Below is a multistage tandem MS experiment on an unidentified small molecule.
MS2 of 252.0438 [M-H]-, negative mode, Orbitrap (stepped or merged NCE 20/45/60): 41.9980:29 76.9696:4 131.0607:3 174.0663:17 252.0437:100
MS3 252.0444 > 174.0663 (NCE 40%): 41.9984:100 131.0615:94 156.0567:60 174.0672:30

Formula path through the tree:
C10H10N3O3S- -(CH2O2S)-> C9H8N3O-
Which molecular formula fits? C10H11N3O3S
Candidate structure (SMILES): Cc1[nH]nc2ccc(C(=O)NS(C)(=O)=O)cc12
